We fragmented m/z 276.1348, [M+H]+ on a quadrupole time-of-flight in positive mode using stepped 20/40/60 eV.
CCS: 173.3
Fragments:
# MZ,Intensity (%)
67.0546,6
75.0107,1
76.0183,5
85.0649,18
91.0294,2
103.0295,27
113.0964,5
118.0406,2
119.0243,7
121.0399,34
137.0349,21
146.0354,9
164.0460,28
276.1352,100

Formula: C14H17N3O3
Name: 4-[5-(1-ethoxycyclopentyl)-1,2,4-oxadiazol-3-yl]pyridin-2-ol
Smiles: o1nc(-c2ccnc(O)c2)nc1C1(OCC)CCCC1
